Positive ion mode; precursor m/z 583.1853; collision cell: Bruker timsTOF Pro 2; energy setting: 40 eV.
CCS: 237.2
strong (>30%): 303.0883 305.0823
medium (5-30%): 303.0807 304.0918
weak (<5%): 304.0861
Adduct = [2M+Na]+
Formula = C14H17ClN2O2
Precursor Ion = C28H34Cl2N4NaO4+
Rdbe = 7
